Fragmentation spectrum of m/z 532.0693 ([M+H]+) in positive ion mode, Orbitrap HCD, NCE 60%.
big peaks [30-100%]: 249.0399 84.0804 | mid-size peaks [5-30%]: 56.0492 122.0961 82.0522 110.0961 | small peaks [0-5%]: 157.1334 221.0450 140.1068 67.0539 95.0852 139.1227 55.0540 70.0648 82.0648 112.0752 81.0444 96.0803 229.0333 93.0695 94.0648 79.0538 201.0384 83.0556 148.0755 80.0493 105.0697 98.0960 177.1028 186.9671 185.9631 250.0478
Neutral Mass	531.0631
Formula	C21H21F3IN3O2
Precursor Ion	C21H22F3IN3O2+
Smiles	C1CCCNC1C1(O)CN(C(=O)c2ccc(F)c(F)c2Nc2ccc(I)cc2F)C1
Name	Cobimetinib
